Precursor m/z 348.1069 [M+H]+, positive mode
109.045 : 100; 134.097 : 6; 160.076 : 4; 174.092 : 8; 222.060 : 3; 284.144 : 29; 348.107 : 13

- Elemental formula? C18H18FNO3S
- Assign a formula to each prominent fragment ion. 134.097 C9H12N+, 109.045 C7H6F+
- Structure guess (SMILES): O=C(CS(=O)(=O)Cc1ccc(F)cc1)N1CCc2ccccc2C1
- Instrument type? Bruker timsTOF Pro 2
- Energy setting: 20 eV
- CCS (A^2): 171.4
